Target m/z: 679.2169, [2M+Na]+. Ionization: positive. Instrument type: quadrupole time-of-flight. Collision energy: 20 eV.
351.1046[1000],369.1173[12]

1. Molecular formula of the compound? C14H15F3N4O2
